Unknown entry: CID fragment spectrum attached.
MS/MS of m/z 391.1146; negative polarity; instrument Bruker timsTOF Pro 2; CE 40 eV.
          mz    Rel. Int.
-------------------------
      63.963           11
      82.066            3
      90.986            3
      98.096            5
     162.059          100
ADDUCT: [M+HCOO]-
FORMULA: C15H20F2N2O3S
SMILES: Cc1cc(F)c(CNC(=O)N2CCS(=O)(=O)CCC2C)c(F)c1
